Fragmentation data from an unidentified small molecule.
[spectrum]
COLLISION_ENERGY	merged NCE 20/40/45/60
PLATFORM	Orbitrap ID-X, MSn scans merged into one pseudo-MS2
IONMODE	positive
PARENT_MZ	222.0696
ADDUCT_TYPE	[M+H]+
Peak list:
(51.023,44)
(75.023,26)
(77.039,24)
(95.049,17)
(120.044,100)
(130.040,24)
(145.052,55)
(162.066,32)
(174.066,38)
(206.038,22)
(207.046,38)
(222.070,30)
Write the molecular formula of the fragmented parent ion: C10H12N3OS+
Neutral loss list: CH3 (a methyl radical) to 207.046; CH4S (methanethiol) to 174.066
List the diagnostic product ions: 77.039 = phenyl
Candidate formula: C10H11N3OS
Deduced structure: COc1ccccc1-c1nc(SC)n[nH]1
